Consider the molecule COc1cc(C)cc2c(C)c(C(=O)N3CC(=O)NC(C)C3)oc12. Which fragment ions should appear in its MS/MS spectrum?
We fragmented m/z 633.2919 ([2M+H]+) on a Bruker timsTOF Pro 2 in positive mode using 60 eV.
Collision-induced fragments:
Peak m/z	113.071	147.081	203.070	260.127
intensity	5	3	100	40
ann	C5H9N2O+	C10H11O+	C12H11O3+	C15H18NO3+
